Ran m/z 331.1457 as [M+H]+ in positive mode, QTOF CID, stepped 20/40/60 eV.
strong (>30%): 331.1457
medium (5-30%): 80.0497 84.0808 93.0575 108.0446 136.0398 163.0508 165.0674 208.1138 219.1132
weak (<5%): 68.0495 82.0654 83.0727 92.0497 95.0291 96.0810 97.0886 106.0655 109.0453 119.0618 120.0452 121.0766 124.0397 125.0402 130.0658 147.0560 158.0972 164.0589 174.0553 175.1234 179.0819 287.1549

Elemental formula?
C18H19FN2O3
SMILES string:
O=C(O)c1cccnc1CN1CCC(Oc2ccc(F)cc2)CC1
